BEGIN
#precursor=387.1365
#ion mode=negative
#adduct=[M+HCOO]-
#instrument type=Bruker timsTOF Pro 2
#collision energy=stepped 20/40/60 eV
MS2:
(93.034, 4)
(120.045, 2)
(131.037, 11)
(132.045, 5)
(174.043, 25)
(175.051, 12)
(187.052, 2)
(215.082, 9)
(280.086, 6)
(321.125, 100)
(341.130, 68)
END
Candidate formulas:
C19H19FN2O3 (+1.0 ppm), C19H22N2O2S (-5.6 ppm), C14H28ClO5P (+5.9 ppm), C17H16F2N6 (-6.3 ppm), C15H15FN8O (+8.8 ppm); 63 CHNOPSFCl formulas within 10 ppm
Assigned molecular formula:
C19H19FN2O3
Loss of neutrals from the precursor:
CH2O2 (formic acid from the adduct) to 341.130
Please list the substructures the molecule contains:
amide, benzene ring, aryl fluoride
Propose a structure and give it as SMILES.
C=CCOc1ccccc1CNC(=O)c1ccc(F)c(NC(C)=O)c1
